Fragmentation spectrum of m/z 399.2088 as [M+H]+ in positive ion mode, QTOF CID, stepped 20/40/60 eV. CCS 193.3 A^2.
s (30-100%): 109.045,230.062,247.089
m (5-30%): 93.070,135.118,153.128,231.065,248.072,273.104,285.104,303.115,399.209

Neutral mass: 398.2006
Which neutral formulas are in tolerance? C22H32ClFO3 (-2.2 ppm), C23H27FN2O3 (+2.4 ppm), C18H33F3N2S2 (-5.5 ppm), C18H36ClFN2S2 (+5.7 ppm); 81 CHNOPSFCl formulas within 10 ppm
Suggest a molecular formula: C23H27FN2O3
Resolved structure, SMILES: O=C(NC1CCOC2(CCCCC2)C1)c1cccnc1OCc1ccccc1F
